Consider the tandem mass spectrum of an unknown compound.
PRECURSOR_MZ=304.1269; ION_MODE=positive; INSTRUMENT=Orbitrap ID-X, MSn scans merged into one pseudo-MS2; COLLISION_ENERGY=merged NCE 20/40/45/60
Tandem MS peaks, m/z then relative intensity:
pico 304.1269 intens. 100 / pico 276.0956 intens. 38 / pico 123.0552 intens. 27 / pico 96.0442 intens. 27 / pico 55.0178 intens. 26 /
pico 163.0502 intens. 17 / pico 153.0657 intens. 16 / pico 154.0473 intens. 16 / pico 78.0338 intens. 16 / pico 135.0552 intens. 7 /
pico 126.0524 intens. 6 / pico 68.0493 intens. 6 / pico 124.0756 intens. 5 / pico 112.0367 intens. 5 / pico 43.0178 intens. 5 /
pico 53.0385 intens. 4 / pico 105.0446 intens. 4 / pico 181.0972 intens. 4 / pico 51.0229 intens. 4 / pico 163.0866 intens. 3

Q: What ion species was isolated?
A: [M+H]+
Q: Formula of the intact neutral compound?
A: C13H16F3N3O2
Q: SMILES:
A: CN(CC(F)(F)F)C(=O)Cn1cnc(C2CCC2)cc1=O
